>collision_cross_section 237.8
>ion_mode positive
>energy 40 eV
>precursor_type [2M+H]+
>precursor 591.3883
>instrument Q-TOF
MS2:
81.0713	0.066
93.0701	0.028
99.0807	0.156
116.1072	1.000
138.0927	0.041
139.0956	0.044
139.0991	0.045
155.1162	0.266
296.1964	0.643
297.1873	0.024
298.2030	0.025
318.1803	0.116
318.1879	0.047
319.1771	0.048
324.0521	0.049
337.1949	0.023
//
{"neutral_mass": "295.1896", "formula": "C15H25N3O3", "groups": "urea", "smiles": "N(CC(C)c1c(C)noc1C)C(=O)NC1CCCOCC1"}
